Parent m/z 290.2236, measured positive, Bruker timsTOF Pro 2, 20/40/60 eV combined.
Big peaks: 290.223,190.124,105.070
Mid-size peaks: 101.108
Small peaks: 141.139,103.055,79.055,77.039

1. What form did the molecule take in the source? [M+H]+
2. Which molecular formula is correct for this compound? C17H27N3O
3. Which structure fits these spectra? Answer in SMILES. Cc1ccc(CC(=O)NCC(C)N2CCN(C)CC2)cc1
